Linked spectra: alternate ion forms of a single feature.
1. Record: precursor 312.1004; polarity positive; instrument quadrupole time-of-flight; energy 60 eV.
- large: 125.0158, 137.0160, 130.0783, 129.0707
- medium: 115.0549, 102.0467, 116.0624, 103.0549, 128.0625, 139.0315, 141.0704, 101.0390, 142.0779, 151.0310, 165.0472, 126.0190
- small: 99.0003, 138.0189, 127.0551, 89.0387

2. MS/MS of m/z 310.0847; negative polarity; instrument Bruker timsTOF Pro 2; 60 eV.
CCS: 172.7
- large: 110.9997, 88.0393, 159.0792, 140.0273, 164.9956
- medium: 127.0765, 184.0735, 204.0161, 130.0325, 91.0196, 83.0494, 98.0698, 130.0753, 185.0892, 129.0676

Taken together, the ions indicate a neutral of 311.0931 from 312.1004 as [M+H]+, 311.0920 from 310.0847 as [M-H]-.
- Empirical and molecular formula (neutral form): C15H18ClNO4
- List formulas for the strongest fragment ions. from the [M+H]+ precursor, 137.0160 C8H6Cl+; 130.0783 C10H10+; 129.0707 C10H9+; 125.0158 C7H6Cl+; 115.0549 C9H7+
- SMILES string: CN(CC(=O)O)C(=O)C1(c2ccc(Cl)cc2)CCOCC1
